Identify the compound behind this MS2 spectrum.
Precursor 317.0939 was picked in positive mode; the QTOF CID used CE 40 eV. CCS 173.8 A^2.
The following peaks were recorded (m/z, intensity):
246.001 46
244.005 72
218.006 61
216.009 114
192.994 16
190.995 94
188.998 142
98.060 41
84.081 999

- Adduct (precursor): [M+H]+
- Give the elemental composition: C13H18Cl2N4O
- Structure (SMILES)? CCN1CCC1C(=O)NCCNc1ncc(Cl)cc1Cl
